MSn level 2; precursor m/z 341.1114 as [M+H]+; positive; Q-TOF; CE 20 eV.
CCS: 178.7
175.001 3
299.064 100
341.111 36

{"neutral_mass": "340.1035", "formula": "C16H15F3N2O3", "groups": "amide, phenol, benzene ring, pyridine, aryl fluoride", "smiles": "c1c(CNC(=O)c2cc(F)c(F)c(O)c2F)ccnc1OCCC", "name": "2,4,5-trifluoro-3-hydroxy-N-[(2-propoxypyridin-4-yl)methyl]benzamide"}
